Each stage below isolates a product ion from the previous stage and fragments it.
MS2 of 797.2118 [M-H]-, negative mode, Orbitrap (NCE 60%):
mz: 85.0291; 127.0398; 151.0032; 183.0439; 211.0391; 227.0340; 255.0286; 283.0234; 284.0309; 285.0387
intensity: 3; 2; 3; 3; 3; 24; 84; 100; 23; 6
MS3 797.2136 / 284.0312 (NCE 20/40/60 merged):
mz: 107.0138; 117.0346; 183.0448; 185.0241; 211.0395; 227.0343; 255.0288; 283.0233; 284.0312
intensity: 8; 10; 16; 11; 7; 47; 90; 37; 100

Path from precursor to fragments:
C35H41O21-, minus C20H33O15 gives C15H8O6-
- Neutral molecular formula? C35H42O21
- Inferred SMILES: CC(=O)OCC1OC(Oc2c(-c3ccc(O)cc3)oc3cc(OC4OC(CO)C(O)C(O)C4O)cc(O)c3c2=O)C(OC2OC(C)C(O)C(O)C2O)C(O)C1O
